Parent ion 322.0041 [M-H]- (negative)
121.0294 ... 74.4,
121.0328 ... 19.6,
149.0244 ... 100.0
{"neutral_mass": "323.0116", "formula": "C15H11Cl2NO3", "smiles": "O=C(Nc1cccc(Cl)c1Cl)C1COc2ccccc2O1", "instrument": "Bruker timsTOF Pro 2", "collision_energy": "20 eV", "ccs": "171.2"}
